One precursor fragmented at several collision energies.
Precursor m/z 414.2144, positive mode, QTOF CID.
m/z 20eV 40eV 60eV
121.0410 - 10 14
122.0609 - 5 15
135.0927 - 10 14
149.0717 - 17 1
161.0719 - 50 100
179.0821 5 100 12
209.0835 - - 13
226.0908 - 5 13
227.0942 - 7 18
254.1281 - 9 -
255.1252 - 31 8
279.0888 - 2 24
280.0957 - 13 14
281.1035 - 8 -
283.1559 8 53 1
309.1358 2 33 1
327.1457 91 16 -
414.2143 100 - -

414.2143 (C21H28N5O4+) rules the low-energy spectrum, and 161.0719 (C9H9N2O+) rules the high-energy one.
- Which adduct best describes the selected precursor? [M+H]+
- Suggest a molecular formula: C21H27N5O4
- Resolved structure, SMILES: CCOc1cccnc1C(=O)NCC1CCn2ncc(C(=O)N3CCOCC3)c2C1
